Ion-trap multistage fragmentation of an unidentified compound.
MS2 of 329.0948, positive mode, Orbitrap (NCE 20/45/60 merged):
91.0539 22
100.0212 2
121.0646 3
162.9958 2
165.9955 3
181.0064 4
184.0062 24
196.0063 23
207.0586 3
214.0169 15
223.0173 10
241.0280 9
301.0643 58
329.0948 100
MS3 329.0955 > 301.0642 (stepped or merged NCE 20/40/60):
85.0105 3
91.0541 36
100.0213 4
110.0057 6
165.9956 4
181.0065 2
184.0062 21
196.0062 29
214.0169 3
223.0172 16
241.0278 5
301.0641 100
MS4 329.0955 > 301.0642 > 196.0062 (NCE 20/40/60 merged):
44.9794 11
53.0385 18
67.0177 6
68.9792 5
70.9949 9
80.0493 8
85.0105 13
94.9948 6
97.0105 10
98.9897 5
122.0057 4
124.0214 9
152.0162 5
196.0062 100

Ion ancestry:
C17H17N2O3S+ -(C2H4)-> C15H13N2O3S+
adduct	[M+H]+
formula	C17H16N2O3S
smiles	[nH]1c(Cc2ccccc2)nc2sc(C(=O)OCC)c(C)c2c1=O
